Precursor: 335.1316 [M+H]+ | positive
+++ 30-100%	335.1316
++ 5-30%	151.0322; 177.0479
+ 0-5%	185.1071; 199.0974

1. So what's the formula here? C19H18N4S
2. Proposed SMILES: c1cccc2nc(N3CCN(Cc4ccc(C#N)cc4)CC3)sc12
3. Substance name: 4-{[4-(1,3-benzothiazol-2-yl)piperazin-1-yl]methyl}benzonitrile
4. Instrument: Orbitrap ID-X
5. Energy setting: NCE 20%
